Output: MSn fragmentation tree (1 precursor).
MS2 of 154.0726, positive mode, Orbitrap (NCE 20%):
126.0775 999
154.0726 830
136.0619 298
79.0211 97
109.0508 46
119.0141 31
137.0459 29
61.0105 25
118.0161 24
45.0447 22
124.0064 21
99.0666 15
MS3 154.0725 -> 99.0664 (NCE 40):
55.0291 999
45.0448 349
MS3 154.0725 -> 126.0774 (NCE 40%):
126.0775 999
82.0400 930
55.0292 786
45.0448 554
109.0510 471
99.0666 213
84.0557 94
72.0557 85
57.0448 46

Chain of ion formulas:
C5H8N5O+ -(C2HNO)-> C3H7N4+
C5H8N5O+ -(CO)-> C4H8N5+
Adduct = [M+H]+
Formula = C5H7N5O
Smiles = Nc1ncnc(N)c1NC=O
Name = FAPy-adenine
